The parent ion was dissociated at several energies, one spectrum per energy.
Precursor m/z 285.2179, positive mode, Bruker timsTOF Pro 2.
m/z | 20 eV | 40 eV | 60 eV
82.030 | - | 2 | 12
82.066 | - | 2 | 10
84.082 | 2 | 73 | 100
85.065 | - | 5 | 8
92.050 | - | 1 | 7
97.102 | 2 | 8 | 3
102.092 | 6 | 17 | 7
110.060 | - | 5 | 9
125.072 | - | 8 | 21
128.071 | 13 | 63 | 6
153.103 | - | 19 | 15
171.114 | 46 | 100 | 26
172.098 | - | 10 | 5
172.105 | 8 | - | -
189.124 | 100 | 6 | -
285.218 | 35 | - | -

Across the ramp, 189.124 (C8H17N2O3+) is the base peak at the low end and 84.082 (C5H10N+) at the high end.
1. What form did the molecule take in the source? [M+H]+
2. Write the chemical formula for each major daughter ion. 189.124 C8H17N2O3+; 171.114 C8H15N2O2+; 153.103 C8H13N2O+; 128.071 C6H10NO2+; 125.072 C6H9N2O+; 102.092 C5H12NO+; 84.082 C5H10N+; 82.066 C5H8N+
3. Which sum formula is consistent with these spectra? C15H28N2O3
4. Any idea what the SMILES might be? CC1CCCCC1OCCNC(=O)N1CCCC(O)C1
